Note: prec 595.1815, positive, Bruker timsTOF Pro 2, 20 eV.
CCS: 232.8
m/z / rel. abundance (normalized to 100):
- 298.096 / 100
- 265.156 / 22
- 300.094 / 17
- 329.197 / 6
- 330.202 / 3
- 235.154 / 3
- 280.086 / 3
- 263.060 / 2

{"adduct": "[2M+H]+", "neutral_mass": "297.0880", "formula": "C13H16ClN3O3", "fragments": "298.096 C13H17ClN3O3+"}
